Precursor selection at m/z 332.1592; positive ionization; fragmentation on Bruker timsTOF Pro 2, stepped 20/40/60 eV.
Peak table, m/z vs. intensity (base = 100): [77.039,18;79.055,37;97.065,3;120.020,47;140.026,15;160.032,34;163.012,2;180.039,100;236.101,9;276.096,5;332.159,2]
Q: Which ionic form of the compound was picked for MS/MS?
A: [M+H]+
Q: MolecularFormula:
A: C15H20F3N3O2
Q: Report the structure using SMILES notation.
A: CC(C)(C)n1ncc(C(=O)NC2C=CC(CO)C2)c1C(F)(F)F
